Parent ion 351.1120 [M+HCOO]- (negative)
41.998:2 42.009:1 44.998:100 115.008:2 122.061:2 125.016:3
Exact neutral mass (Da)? 306.1135. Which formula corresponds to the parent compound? C16H19ClN2O2. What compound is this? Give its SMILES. Cn1cccc1C(O)CCNC(=O)Cc1ccccc1Cl. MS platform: Orbitrap ID-X. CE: NCE 60%.
